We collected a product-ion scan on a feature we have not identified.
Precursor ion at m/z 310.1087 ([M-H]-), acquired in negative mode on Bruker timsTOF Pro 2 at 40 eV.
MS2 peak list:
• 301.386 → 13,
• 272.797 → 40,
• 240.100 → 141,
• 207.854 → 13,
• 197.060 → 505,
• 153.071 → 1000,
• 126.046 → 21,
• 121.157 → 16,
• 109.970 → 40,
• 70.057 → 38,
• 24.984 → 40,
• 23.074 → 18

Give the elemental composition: C18H17NO4. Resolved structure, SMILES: C1(C(=O)O)CN(C(=O)c2ccc(-c3ccccc3)cc2)CCO1.
